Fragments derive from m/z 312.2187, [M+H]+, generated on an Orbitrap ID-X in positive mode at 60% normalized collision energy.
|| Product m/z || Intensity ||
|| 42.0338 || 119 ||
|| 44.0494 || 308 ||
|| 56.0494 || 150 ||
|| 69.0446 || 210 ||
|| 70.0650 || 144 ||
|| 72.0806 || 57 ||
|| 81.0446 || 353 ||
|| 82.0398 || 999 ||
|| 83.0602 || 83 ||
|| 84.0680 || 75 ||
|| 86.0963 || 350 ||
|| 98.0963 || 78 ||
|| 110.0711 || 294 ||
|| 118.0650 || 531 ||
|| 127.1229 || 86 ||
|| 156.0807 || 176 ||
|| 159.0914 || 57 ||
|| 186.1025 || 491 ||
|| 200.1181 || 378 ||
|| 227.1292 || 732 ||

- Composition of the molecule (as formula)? C18H25N5
- Identify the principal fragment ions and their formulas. 227.1292 C13H15N4+; 186.1025 C11H12N3+; 86.0963 C5H12N+; 81.0446 C4H5N2+; 70.0650 C4H8N+; 56.0494 C3H6N+; 44.0494 C2H6N+; 42.0338 C2H4N+
- Which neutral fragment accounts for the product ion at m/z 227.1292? C5H11N
- Any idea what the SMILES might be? CCCN1CCN(c2nc(-c3cccc(C)c3)nnc2C)CC1
